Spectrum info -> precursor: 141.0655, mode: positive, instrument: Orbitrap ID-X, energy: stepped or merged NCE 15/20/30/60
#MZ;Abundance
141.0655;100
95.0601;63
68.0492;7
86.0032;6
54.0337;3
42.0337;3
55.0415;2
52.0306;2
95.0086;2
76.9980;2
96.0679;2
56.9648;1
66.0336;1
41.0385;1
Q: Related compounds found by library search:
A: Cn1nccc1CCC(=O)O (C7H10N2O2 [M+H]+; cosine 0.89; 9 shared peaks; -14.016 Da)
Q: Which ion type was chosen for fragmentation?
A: [M+H]+
Q: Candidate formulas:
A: C6H8N2O2 (-2.5 ppm)
Q: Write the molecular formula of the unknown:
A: C6H8N2O2
Q: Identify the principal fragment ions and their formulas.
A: 95.0601 C5H7N2+
Q: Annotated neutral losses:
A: CH2O2 (formic acid (or H2O + CO)) to 95.0601
Q: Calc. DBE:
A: 4
Q: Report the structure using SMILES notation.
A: Cn1nccc1CC(=O)O
